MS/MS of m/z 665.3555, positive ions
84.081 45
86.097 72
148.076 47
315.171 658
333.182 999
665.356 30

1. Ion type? [2M+H]+
2. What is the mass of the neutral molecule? 332.1736
3. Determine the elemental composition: C18H24N2O4
4. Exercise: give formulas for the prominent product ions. 333.182 C18H25N2O4+; 315.171 C18H23N2O3+; 86.097 C5H12N+
5. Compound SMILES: Cc1cc(C)c(C(=O)O)cc1NC(=O)C1CC(=O)N(CC(C)C)C1
6. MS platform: Bruker timsTOF Pro 2
7. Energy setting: 20/40/60 eV combined
8. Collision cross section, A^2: 253.6
